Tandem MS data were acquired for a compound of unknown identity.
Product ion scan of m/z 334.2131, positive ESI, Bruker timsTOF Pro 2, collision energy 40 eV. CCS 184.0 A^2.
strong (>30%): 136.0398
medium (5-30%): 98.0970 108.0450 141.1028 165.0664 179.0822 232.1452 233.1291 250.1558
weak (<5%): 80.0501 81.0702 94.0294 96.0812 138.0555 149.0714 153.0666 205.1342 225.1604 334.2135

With [M+H]+ as the ion type, we get M = 334.2131 - 1.0073 = 333.2058.
Exam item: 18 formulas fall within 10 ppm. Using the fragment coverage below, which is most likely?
C18H27N3O3 +1.7 ppm, 100%
C13H28ClN7O +4.3 ppm, 27%
C12H28N7O2P +4.8 ppm, 51%
C11H24FN9O2 +6.4 ppm, 52%
C14H23N9O +9.8 ppm, 30%
The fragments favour C18H27N3O3 (+1.7 ppm; RDBE 7).
Candidate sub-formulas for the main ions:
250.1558 C13H20N3O2+, loss of C5H8O
233.1291 C13H17N2O2+, loss of C5H11NO
232.1452 C13H18N3O+, loss of C5H10O2
179.0822 C9H11N2O2+, loss of C9H17NO
165.0664 C8H9N2O2+, loss of C10H19NO
141.1028 C7H13N2O+, loss of C11H15NO2
136.0398 C7H6NO2+, loss of C11H22N2O
108.0450 C6H6NO+, loss of C12H22N2O2
98.0970 C6H12N+, loss of C12H16N2O3
The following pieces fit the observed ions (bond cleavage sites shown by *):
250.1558 *NCC1CCCN(C(=O)c2ncoc2C2CC2)C1
233.1291 *CC1CCCN(C(=O)c2ncoc2C2CC2)C1
136.0398 *C(=O)c1ncoc1C1CC1
108.0450 *c1ncoc1C1CC1
The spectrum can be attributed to N-{[1-(5-cyclopropyl-1,3-oxazole-4-carbonyl)piperidin-3-yl]methyl}-2,2-dimethylpropanamide, C18H27N3O3, CC(C)(C)C(=O)NCC1CCCN(C(=O)c2ncoc2C2CC2)C1.
